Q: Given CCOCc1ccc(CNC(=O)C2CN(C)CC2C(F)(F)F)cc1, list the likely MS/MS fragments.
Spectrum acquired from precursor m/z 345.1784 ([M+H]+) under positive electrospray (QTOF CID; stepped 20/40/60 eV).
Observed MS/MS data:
345.1790 100
299.1370 13
195.0741 2
180.0633 6
152.0685 18
149.0964 44
137.0210 3
121.0652 14
112.0560 3
109.0262 2
105.0701 33
103.0545 5
93.0701 34
91.0544 22
79.0545 12
77.0388 28
